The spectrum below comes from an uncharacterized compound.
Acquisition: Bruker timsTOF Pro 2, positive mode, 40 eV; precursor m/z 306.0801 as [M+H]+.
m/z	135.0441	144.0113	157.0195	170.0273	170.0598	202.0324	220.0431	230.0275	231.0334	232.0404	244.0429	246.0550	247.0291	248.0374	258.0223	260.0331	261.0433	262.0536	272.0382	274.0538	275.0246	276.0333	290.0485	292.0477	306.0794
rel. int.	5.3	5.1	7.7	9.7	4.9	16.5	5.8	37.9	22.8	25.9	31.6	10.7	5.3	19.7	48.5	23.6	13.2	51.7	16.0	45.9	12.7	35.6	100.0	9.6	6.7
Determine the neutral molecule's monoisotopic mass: 305.0722
Deduce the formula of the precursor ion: C15H16NO4S+
Annotation, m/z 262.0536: C13H12NO3S+
Product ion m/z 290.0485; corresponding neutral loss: CH4
Which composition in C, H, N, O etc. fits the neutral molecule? C15H15NO4S
What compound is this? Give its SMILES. COC(=O)c1cnc(C=Cc2ccc(OC)c(OC)c2)s1
